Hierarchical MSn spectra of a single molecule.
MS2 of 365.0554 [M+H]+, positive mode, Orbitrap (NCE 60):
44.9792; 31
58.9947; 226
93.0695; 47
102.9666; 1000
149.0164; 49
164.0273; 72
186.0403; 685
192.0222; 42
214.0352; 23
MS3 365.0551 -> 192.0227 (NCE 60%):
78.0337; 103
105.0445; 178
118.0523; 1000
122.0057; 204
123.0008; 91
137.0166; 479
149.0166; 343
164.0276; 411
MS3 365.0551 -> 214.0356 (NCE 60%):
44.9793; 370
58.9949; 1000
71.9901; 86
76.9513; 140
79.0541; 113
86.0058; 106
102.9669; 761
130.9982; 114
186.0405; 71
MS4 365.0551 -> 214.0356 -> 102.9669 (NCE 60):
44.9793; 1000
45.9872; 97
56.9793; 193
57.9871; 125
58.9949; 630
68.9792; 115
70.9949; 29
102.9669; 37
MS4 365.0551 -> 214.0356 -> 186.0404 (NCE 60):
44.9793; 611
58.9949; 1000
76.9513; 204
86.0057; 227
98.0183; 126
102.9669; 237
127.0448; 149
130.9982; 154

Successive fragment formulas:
C15H17N4OS3+ -(C7H11NS2)-> C8H6N3OS+
C15H17N4OS3+ -(C6H5N3S)-> C9H12NOS2+ -(CO)-> C8H12NS2+
{"formula": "C15H16N4OS3", "smiles": "CC(C)(C)c1csc(SCC(=O)Nc2cccc3nsnc23)n1", "name": "N-(2,1,3-benzothiadiazol-4-yl)-2-[(4-tert-butyl-1,3-thiazol-2-yl)sulfanyl]acetamide"}
